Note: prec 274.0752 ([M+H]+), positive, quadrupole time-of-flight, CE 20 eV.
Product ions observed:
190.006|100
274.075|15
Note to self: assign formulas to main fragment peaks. 190.006 C10H5ClNO+. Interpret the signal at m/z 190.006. C10H5ClNO+. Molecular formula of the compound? C14H12ClN3O. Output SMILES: CN(CCC#N)C(=O)c1cc(Cl)cc2cccnc12.
